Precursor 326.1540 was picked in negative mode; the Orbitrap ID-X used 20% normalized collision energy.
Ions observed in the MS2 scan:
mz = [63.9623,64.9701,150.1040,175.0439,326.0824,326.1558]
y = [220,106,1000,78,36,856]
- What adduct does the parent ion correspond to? [M-H]-
- Formula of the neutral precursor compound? C15H25N3O3S
- Anyone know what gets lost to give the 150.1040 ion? C7H12O3S
- Which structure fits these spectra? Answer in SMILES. O=S(=O)(CCC1CCCOC1)N1CCCC(c2ccn[nH]2)C1
